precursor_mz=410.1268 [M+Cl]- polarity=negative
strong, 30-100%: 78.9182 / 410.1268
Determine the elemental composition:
C22H21N3O3
What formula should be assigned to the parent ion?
C22H21ClN3O3-
Instrument:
Orbitrap ID-X
Which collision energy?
NCE 15/20/60 merged
